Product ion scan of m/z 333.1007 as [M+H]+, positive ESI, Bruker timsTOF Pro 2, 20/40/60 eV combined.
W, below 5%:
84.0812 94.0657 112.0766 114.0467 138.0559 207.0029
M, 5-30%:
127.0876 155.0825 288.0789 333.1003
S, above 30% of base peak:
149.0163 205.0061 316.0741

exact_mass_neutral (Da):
332.0928
Formula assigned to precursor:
C17H18ClN2O3+
Major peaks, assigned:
316.0741 C17H15ClNO3+; 288.0789 C16H15ClNO2+; 205.0061 C11H6ClO2+; 155.0825 C7H11N2O2+; 149.0163 C9H6Cl+
Marker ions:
84.0812 = tetrahydropyridinium (piperidine type)
What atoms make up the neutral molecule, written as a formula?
C17H17ClN2O3
Unsaturation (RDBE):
10
Deduced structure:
c1(C(=O)N2CCCC(C(N)=O)C2)ccc(-c2ccccc2Cl)o1
